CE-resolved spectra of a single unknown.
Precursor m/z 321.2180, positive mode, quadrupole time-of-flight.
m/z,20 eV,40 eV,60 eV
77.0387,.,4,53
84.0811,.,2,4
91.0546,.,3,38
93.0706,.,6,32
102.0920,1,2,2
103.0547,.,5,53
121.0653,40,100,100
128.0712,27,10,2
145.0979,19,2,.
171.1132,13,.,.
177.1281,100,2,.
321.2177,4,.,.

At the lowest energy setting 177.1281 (C12H17O+) is the base peak; at the highest, 121.0653 (C8H9O+) is.
Adduct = [M+H]+
Fragments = 177.1281 C12H17O+; 171.1132 C8H15N2O2+; 145.0979 C6H13N2O2+; 128.0712 C6H10NO2+; 121.0653 C8H9O+; 103.0547 C8H7+; 93.0706 C7H9+; 91.0546 C7H7+
Formula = C18H28N2O3
Smiles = CC(C)COc1ccc(C(C)NC(=O)N2CCC(CO)C2)cc1
